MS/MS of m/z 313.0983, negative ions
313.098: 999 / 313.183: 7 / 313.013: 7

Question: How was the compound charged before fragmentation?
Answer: [M-H]-
Question: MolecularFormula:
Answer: C20H14N2O2
Question: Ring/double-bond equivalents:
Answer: 15
Question: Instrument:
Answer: Orbitrap ID-X
Question: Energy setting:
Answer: NCE 20
